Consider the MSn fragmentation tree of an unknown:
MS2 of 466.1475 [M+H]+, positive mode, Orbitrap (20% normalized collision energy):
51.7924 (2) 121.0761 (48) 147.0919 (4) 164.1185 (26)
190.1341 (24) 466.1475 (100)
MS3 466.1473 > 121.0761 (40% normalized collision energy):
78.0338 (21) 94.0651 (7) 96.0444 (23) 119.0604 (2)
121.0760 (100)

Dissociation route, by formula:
C21H28N3O5S2+ -(C14H19NO5S2)-> C7H9N2+
1. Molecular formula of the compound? C21H27N3O5S2
2. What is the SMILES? CCOc1ccc(S(=O)(=O)C2CS(=O)(=O)CC2N2CCN(c3ccccn3)CC2)cc1
